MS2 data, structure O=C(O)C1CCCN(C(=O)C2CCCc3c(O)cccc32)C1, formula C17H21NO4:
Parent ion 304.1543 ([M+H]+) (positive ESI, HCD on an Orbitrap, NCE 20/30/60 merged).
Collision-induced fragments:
{peak 84.080 27 [C5H10N+] / peak 91.054 16 [C7H7+] / peak 107.049 14 [C7H7O+] / peak 112.075 16 [C6H10NO+] / peak 119.085 19 [C9H11+] / peak 130.086 90 [C6H12NO2+] / peak 147.080 100 [C10H11O+] / peak 304.155 40 [C17H22NO4+]}
